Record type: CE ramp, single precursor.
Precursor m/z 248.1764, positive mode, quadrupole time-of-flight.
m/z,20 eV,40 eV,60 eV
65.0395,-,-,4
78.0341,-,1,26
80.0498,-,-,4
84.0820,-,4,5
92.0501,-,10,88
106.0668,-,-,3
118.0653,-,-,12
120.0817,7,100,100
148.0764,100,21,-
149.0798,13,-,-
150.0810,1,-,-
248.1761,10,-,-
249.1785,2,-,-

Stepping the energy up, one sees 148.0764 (C9H10NO+) lose its lead to 120.0817 (C8H10N+).
1. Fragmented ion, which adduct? [M+H]+
2. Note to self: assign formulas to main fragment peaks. 148.0764 C9H10NO+, 120.0817 C8H10N+, 118.0653 C8H8N+, 92.0501 C6H6N+, 78.0341 C5H4N+
3. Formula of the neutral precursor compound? C14H21N3O
4. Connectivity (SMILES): NC1CCCN(C(=O)CCCc2ccccn2)C1
5. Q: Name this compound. 1-(3-aminopiperidin-1-yl)-4-(pyridin-2-yl)butan-1-one
